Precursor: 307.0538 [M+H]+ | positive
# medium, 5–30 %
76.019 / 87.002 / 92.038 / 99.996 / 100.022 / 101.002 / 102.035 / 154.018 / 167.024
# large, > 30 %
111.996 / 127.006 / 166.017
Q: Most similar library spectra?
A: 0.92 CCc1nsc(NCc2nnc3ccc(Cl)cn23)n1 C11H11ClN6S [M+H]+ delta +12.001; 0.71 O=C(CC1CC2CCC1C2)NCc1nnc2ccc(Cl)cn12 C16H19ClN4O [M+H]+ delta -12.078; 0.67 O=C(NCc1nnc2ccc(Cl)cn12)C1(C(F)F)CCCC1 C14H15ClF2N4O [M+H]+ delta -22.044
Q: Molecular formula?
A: C12H11ClN6S
Q: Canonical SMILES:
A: Clc1ccc2nnc(CNc3nc(C4CC4)ns3)n2c1
Q: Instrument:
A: Bruker timsTOF Pro 2
Q: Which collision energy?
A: 60 eV
